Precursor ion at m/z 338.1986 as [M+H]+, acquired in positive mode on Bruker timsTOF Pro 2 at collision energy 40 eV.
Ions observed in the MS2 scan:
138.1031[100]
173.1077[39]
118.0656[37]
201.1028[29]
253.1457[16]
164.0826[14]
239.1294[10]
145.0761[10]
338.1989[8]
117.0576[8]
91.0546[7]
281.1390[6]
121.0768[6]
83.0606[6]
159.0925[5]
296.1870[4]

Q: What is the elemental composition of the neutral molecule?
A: C19H23N5O
Q: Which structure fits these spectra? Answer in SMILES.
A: CCc1nc(C)cc(NC2CC(=O)N(C3CC3)C2c2cccnc2)n1
